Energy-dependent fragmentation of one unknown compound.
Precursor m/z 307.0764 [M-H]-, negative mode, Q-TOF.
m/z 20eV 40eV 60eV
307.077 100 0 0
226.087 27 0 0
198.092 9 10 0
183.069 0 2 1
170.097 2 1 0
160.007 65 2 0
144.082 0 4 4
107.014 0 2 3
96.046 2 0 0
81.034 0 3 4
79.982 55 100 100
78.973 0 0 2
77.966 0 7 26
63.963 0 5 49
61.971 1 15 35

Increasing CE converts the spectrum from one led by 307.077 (C14H15N2O4S-) to one led by 79.982 (H2NO2S-).
FRAGMENTS: 226.087 C14H12NO2-, 198.092 C13H12NO-, 160.007 C5H6NO3S-, 79.982 H2NO2S-, 77.966 NO2S-, 63.963 O2S-, 61.971 NOS-
FORMULA: C14H16N2O4S
SMILES: CCc1ccc(NC(=O)c2cc(S(N)(=O)=O)c(C)o2)cc1
